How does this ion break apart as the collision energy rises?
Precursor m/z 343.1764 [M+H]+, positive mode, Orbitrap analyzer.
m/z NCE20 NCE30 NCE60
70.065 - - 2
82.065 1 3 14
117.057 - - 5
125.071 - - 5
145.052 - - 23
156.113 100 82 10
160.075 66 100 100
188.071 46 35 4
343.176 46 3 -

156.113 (C7H14N3O+) is most intense at low collision energy but is overtaken by 160.075 (C10H10NO+) at high collision energy.
What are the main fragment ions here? 188.071 C11H10NO2+, 160.075 C10H10NO+, 156.113 C7H14N3O+, 145.052 C9H7NO+, 82.065 C5H8N+
What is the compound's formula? C18H22N4O3
Annotation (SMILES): COc1ccc2[nH]cc(CC(=O)N3CCC4C(C3)NC(=O)N4C)c2c1
